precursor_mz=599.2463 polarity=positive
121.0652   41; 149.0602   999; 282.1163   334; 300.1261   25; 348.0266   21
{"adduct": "[2M+H]+", "formula": "C14H21NO4S", "fragments": "282.1163 C14H20NO3S+, 149.0602 C9H9O2+, 121.0652 C8H9O+", "smiles": "C(=O)(O)c1ccc(CNS(=O)(=O)CC(C)(C)C)cc1C", "instrument": "Bruker timsTOF Pro 2", "collision_energy": "40 eV", "ccs": "234.5"}
